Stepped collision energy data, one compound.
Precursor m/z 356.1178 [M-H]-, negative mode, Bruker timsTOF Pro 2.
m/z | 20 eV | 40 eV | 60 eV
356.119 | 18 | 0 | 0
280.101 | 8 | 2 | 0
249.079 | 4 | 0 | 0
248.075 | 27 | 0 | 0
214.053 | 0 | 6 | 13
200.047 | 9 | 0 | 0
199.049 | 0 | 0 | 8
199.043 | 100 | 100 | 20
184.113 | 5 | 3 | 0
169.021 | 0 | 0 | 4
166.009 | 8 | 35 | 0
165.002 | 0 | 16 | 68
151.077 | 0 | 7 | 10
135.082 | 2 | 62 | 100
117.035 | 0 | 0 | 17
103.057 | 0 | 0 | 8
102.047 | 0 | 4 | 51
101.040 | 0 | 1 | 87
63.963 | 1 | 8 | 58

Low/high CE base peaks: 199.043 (C9H11O3S-) / 135.082 (C9H11O-).
Fragment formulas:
248.075 C13H14NO2S-, 214.053 C9H12NO3S-, 199.043 C9H11O3S-, 166.009 C8H6O2S-, 165.002 C8H5O2S-, 135.082 C9H11O-, 117.035 C8H5O-, 102.047 C8H6-
Best-fit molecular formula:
C16H23NO6S
Which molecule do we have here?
1-[4-(2-methoxyethyl)benzenesulfonyl]-2-(methoxymethyl)pyrrolidine-2-carboxylic acid
Molecular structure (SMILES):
COCCc1ccc(S(=O)(=O)N2CCCC2(COC)C(=O)O)cc1
